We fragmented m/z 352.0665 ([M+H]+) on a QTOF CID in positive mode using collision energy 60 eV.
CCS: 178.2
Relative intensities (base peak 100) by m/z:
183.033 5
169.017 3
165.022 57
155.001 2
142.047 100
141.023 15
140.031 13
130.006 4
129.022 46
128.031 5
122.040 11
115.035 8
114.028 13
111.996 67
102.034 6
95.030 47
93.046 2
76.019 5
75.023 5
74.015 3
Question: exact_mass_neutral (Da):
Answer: 351.0586
Question: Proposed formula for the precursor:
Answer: C16H13ClF2N3O2+
Question: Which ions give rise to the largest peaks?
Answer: 142.047 C7H6F2N+; 140.031 C7H4F2N+; 128.031 C6H4F2N+; 122.040 C7H5FN+; 115.035 C6H5F2+; 102.034 C7H4N+; 75.023 C6H3+
Question: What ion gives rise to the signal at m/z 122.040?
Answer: C7H5FN+
Question: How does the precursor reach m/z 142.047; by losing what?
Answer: C9H7ClN2O2
Question: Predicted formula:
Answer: C16H12ClF2N3O2
Question: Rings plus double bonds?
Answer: 11
Question: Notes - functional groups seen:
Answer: amide; lactam; benzene ring; pyridine; aryl fluoride; aryl chloride
Question: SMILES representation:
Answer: O=C(Nc1ccc(Cl)cn1)C1CC(=O)N(c2ccc(F)cc2F)C1
